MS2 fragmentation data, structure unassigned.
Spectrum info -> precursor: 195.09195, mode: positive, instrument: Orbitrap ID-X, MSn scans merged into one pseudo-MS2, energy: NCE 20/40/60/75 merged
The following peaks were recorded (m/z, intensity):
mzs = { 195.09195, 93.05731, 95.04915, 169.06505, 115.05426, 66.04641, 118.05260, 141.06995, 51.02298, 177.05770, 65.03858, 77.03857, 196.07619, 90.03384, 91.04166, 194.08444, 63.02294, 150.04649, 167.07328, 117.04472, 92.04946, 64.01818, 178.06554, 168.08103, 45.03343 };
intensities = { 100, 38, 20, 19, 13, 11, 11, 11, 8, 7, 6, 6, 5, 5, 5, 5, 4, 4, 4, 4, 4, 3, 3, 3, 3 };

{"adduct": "[M+H]+", "formula": "C13H10N2", "groups": "benzene ring; pyridine", "smiles": "Nc1c2ccccc2nc2ccccc12", "name": "aminacrine"}
